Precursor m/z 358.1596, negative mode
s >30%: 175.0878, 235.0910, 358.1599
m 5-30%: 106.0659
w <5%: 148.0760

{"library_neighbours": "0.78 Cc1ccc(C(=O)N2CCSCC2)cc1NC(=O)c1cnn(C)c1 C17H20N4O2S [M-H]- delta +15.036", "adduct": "[M-H]-", "formula": "C19H25N3O2S", "smiles": "Cc1c(NC(=O)C2CC3CCC2N3)cccc1C(=O)N1CCSCC1", "name": "rac-(1R,2R,4S)-N-[2-methyl-3-(thiomorpholine-4-carbonyl)phenyl]-7-azabicyclo[2.2.1]heptane-2-carboxamide", "instrument": "Bruker timsTOF Pro 2", "collision_energy": "stepped 20/40/60 eV", "ccs": "192.5"}
